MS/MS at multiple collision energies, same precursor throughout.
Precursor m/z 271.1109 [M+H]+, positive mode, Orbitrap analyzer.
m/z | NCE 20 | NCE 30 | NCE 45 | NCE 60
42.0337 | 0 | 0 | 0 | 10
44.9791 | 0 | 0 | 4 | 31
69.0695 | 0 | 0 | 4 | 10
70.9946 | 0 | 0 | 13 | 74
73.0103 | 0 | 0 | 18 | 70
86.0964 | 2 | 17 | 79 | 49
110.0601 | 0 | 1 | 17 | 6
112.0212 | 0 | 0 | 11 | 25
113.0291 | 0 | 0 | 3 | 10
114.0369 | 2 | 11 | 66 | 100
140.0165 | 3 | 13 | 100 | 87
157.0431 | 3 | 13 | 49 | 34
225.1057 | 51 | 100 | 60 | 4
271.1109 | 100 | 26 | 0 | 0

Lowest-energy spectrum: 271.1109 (C12H19N2O3S+) on top. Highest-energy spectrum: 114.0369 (C5H8NS+) on top.
FORMULA: C12H18N2O3S
SMILES: Cc1nc(C)c(C(=O)NC(C)(C(=O)O)C(C)C)s1
